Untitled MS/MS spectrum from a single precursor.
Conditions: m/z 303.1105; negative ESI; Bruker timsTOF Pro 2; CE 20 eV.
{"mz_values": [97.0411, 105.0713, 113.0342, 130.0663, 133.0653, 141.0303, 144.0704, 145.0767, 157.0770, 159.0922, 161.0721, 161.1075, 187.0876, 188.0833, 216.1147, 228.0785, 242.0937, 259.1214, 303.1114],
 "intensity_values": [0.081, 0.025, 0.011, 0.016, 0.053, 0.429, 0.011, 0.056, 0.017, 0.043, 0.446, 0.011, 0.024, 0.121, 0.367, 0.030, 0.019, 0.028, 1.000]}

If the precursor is [M-H]-, then M = 303.1105 + 1.0073 = 304.1178 Da.
Q: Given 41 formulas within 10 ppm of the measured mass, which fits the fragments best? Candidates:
C7H22ClN6O3P -0.6 ppm, 87%
C14H16N4O4 +2.0 ppm, 97%
C12H18F2N4OS +2.8 ppm, 94%
No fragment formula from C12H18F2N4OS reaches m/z 259.1214, yet C14H16N4O4 explains it as C13H15N4O2-.
Looks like C14H16N4O4 is the answer: fragments fit, +2.0 ppm, RDBE 9.
Main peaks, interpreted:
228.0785 C12H10N3O2-, loss of glycine (C2H5NO2)
188.0833 C10H10N3O-, loss of C4H5NO3
Correct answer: Cc1ccc(C)c(-n2cnc(=O)n2CC(=O)NCC(=O)O)c1 with formula C14H16N4O4
